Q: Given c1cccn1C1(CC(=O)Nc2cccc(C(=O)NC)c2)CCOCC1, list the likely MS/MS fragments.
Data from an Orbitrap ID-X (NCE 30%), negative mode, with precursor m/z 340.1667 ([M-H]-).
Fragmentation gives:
large [> 30 %]: 66.034 / 273.124
medium [5–30 %]: 175.051 / 243.113 / 340.165
